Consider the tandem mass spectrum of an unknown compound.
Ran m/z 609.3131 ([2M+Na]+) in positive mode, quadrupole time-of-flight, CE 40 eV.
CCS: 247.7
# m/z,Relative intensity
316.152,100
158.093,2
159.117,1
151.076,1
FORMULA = C16H23NO4
SMILES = COc1ccc(CNC(=O)C2CCCOC2C)c(OC)c1
